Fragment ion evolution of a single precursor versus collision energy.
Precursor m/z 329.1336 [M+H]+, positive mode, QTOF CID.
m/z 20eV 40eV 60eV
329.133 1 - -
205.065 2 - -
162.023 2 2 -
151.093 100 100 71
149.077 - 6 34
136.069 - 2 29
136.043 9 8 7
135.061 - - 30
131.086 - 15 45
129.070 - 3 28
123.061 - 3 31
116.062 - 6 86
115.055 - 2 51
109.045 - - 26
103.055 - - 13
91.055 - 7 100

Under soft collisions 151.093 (C10H12F+) leads; under hard collisions 91.055 (C7H7+) leads.
Q: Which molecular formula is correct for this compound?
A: C15H21FN2O3S
Q: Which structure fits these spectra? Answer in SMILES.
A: Cc1cc(C(C)NC(=O)N2CCS(=O)(=O)CC2)cc(C)c1F
Q: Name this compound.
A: N-[1-(4-fluoro-3,5-dimethylphenyl)ethyl]-1,1-dioxo-1lambda6-thiomorpholine-4-carboxamide
